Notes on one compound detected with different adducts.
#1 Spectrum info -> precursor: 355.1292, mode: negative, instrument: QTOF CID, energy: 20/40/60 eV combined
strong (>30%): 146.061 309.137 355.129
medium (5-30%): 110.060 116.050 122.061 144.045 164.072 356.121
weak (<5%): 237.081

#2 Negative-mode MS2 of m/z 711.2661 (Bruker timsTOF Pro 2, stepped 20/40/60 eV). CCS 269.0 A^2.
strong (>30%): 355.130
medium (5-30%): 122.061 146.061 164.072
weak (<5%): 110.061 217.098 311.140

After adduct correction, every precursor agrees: 356.1365 from 355.1292 as [M-H]-; 356.1367 from 711.2661 as [2M-H]-.
{"formula": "C19H20N2O5", "fragments": "from the [M-H]- precursor, 164.072 C9H10NO2-, 146.061 C9H8NO-, 144.045 C9H6NO-, 122.061 C7H8NO-, 116.050 C8H6N-", "smiles": "Cc1oc(CNC(=O)CCN2C(=O)CCc3ccccc32)cc1C(=O)O"}
